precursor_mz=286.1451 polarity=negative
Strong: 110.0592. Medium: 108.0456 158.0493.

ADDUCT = [M-H]-
NEUTRAL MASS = 287.1521
FORMULA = C17H21NO3
FRAGMENTS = 110.0592 C6H8NO-; 108.0456 C6H6NO-
SMILES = c1cccc(C(CC)(CNC(=O)C2CC=CC2)C(=O)O)c1
INSTRUMENT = Bruker timsTOF Pro 2
COLLISION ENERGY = 60 eV
CCS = 243.3
